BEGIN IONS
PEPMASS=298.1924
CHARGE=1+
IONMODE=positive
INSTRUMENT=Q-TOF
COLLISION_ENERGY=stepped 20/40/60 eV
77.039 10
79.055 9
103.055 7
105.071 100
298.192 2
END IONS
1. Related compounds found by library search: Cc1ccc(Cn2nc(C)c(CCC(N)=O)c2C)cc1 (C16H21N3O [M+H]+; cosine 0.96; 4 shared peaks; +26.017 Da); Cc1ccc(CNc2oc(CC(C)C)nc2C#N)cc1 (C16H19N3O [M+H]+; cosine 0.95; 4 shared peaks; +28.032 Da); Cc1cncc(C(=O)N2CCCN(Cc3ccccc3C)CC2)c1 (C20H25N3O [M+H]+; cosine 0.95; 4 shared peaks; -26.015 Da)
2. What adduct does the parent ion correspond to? [M+H]+
3. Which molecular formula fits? C18H23N3O
4. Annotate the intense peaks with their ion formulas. 105.071 C8H9+; 79.055 C6H7+; 77.039 C6H5+
5. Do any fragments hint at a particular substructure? 77.039 = phenyl
6. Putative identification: 3-{3-tert-butyl-5-hydroxy-1-[(3-methylphenyl)methyl]-1H-pyrazol-4-yl}propanenitrile
7. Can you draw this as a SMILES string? Cc1cccc(Cn2nc(C(C)(C)C)c(CCC#N)c2O)c1
